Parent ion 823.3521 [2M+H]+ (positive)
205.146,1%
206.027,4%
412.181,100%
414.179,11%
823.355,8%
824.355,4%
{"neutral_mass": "411.1729", "formula": "C21H25N5O2S", "fragments": "206.027 C10H8NO2S+", "smiles": "CC1Sc2ccc(C(=O)N3CCC(c4nnc5n4CCCC5)CC3)cc2NC1=O", "instrument": "Bruker timsTOF Pro 2", "collision_energy": "stepped 20/40/60 eV", "ccs": "266.1"}
